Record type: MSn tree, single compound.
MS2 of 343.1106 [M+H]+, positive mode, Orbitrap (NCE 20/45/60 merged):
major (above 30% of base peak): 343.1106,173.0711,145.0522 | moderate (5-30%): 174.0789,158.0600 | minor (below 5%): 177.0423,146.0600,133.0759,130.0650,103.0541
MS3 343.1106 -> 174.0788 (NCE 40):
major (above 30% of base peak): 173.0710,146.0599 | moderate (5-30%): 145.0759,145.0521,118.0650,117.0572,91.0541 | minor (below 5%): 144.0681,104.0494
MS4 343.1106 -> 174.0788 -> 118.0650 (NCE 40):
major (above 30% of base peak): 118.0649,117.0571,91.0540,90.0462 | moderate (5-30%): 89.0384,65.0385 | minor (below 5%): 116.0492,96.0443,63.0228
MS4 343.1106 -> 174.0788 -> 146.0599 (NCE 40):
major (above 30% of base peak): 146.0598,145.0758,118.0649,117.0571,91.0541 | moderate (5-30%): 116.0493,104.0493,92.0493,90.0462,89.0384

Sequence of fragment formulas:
C18H19N2O3S+ -(C8H9O2S)-> C10H10N2O+ -(C2H2NO)-> C8H8N+
C18H19N2O3S+ -(C8H9O2S)-> C10H10N2O+ -(CH2N)-> C9H8NO+
Q: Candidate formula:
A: C18H18N2O3S
Q: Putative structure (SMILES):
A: Cc1ccc(S(=O)(=O)NCc2cncc(-c3ccco3)c2)cc1C
